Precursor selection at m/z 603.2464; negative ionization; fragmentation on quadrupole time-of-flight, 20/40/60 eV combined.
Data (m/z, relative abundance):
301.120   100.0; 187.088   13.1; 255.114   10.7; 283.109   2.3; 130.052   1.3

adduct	[2M-H]-
formula	C16H18N2O4
precursor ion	C32H35N4O8-
smiles	CCc1cccc2[nH]c(C(=O)N3CCC(O)(C(=O)O)C3)cc12
